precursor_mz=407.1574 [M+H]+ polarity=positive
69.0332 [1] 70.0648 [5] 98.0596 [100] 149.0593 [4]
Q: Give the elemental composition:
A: C21H21F3N2O3
Q: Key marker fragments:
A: 70.0648 = pyrrolinium (proline/pyrrolidine immonium)
Q: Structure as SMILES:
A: c1ccc(C(F)(F)F)cc1N(CN1CCCC1=O)C(=O)c1ccccc1OCC
Q: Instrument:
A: Orbitrap ID-X
Q: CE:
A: NCE 20
